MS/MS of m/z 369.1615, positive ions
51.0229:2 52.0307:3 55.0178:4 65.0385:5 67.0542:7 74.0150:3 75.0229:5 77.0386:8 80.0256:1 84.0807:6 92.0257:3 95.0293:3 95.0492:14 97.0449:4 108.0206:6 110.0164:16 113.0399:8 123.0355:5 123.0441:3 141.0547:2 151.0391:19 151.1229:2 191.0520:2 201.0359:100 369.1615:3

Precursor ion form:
[M+H]+
Which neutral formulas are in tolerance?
C12H23F2N6O3P (+1.3 ppm), C18H22F2N2O4 (-1.5 ppm), C17H20N8S (+2.9 ppm), C16H22ClFN6O (+4.0 ppm); 41 CHNOPSFCl formulas within 5 ppm
Identify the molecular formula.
C18H22F2N2O4
Identify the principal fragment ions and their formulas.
201.0359 C9H7F2O3+; 151.0391 C8H7O3+; 95.0492 C6H7O+; 84.0807 C5H10N+; 77.0386 C6H5+; 75.0229 C6H3+; 67.0542 C5H7+; 65.0385 C5H5+
Enter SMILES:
COc1ccc(C(=O)N2CCC(NC(=O)C3CC3)CC2)cc1OC(F)F
Instrument:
Orbitrap ID-X, MSn scans merged into one pseudo-MS2
Collision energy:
merged NCE 20/30/40/60
